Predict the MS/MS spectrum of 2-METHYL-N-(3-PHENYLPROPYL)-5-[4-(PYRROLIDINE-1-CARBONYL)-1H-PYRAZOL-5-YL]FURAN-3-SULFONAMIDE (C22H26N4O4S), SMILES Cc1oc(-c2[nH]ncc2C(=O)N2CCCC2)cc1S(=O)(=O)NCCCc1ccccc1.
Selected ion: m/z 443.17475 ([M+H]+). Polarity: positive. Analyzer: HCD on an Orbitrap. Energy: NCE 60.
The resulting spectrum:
Intense (> 30 %): [70.06488 / 72.08051 / 91.05395 / 147.05516 / 175.05032 / 190.09764]
Moderate (5–30 %): [119.06017 / 145.03943 / 173.03474 / 189.02954 / 244.10838 / 260.10361]
